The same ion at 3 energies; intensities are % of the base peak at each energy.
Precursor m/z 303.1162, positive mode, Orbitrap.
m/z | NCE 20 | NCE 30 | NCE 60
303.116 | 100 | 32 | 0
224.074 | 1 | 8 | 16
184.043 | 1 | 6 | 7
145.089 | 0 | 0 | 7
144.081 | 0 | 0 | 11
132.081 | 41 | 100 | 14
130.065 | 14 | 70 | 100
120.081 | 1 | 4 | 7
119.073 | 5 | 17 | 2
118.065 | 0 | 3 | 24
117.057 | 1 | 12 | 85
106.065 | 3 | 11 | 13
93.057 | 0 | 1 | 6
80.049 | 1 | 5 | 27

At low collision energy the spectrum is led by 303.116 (C16H19N2O2S+); at high energy, 130.065 (C9H8N+) takes over.
ADDUCT: [M+H]+
FRAGMENTS: 224.074 C11H14NO2S+, 144.081 C10H10N+, 132.081 C9H10N+, 130.065 C9H8N+, 119.073 C8H9N+, 118.065 C8H8N+, 117.057 C8H7N+, 106.065 C7H8N+
FORMULA: C16H18N2O2S
SMILES: CS(=O)(=O)c1ccccc1N1CCCC1c1cccnc1
